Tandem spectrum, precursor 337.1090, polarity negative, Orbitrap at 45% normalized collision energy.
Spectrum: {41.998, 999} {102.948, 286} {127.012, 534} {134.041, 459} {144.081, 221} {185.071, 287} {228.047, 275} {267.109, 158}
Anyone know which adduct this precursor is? [M-H]-
What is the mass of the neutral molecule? 338.1179
Which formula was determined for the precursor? C18H14FN4O2-
Lost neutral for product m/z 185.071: C7H5FN2O
Formula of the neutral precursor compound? C18H15FN4O2
Resolved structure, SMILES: Cc1ccc(N2C(=O)C3N=NN(c4ccc(F)cc4)C3C2=O)cc1C
Which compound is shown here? 5-(3,4-DIMETHYLPHENYL)-1-(4-FLUOROPHENYL)-1H,3AH,4H,5H,6H,6AH-PYRROLO[3,4-D][1,2,3]TRIAZOLE-4,6-DIONE
